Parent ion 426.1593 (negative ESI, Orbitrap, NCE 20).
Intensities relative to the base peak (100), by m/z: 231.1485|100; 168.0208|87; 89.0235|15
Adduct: [M-H]-
Candidate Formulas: C23H26ClN3O3 (+0.7 ppm), C19H27FN3O5P (-1.5 ppm), C11H26ClF4N9S (+2.2 ppm), C19H24F3N5OS (+2.8 ppm); 71 CHNOPSFCl formulas within 5 ppm
Formula: C23H26ClN3O3
Class: Organoheterocyclic compounds / Benzoxazines
Smiles: CC(NC(=O)C1CCN(C(=O)N2CCOc3ccc(Cl)cc32)CC1)c1ccccc1
Name: 1-(6-CHLORO-3,4-DIHYDRO-2H-1,4-BENZOXAZINE-4-CARBONYL)-N-(1-PHENYLETHYL)PIPERIDINE-4-CARBOXAMIDE
